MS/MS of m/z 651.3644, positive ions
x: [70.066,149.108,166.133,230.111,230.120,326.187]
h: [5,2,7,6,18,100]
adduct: [2M+H]+
formula: C19H23N3O2
groups: amide; benzene ring; pyrrolidine; pyrazole
smiles: Cc1n[nH]c(C)c1C1CCCN1C(=O)Cc1ccc2c(c1)CCO2
instrument: Bruker timsTOF Pro 2
collision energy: 40 eV
ccs: 242.3
